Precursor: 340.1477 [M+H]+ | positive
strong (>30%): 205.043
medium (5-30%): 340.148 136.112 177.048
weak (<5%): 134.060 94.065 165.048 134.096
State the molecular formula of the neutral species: C19H21N3OS
MS2 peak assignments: 205.043 C10H9N2OS+, 177.048 C9H9N2S+, 136.112 C9H14N+, 134.060 C8H8NO+, 94.065 C6H8N+
What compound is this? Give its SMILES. Cc1cccc2[nH]c(SCC(=O)N(c3ccccc3)C(C)C)nc12
Instrument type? Orbitrap ID-X
CE: NCE 30%
